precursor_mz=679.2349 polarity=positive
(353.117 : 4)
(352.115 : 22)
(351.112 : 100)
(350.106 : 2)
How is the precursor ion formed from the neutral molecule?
[2M+Na]+
Monoisotopic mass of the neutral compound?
328.1223
So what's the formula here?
C18H17FN2O3
Which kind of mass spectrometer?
Bruker timsTOF Pro 2
CE:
20 eV
Collision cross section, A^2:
253.9
